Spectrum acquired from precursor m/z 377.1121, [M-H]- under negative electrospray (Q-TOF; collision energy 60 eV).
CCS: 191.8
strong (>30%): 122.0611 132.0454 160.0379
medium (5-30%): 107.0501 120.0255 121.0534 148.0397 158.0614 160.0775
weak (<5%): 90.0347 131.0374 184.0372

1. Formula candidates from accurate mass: C19H17F3N2O3 (+0.7 ppm), C18H28Cl2O2S (+1.8 ppm), C11H21F3N4O5S (+2.4 ppm); 137 CHNOPSFCl formulas within 10 ppm
2. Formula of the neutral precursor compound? C19H17F3N2O3
3. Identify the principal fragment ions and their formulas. 160.0379 C7H5F3N-, 132.0454 C8H6NO-, 122.0611 C7H8NO-
4. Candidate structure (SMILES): Cc1ccc(NC(=O)C2CC(=O)N(c3cccc(C(F)(F)F)c3)C2)c(O)c1
